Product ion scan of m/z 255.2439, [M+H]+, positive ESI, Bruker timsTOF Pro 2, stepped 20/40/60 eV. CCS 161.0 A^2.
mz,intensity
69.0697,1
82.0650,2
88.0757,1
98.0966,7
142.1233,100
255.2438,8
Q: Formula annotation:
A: C15H30N2O
Q: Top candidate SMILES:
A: OCCN1CCC(CNC2CCCCCC2)CC1
